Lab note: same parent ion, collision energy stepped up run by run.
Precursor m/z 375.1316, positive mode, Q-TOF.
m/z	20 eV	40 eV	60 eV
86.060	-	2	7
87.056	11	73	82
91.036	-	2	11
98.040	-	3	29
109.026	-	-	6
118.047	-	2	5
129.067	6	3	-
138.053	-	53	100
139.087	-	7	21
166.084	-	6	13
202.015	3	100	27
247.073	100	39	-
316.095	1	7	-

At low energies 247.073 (C7H14F3N2O2S+) dominates the spectrum; 138.053 (C5H7F3N+) does so at high energies.
Adduct: [M+H]+
Fragment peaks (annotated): 247.073 C7H14F3N2O2S+, 202.015 C5H7F3NO2S+, 138.053 C5H7F3N+, 91.036 C4H5F2+, 87.056 C3H7N2O+
From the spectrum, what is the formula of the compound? C12H21F3N4O4S
Identify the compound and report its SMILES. CC(=O)NCCNC(=O)N1CC(C(F)(F)F)C(S(=O)(=O)N(C)C)C1
Name: N-(2-{[(3S,4S)-3-(dimethylsulfamoyl)-4-(trifluoromethyl)pyrrolidine-1-carbonyl]amino}ethyl)acetamide
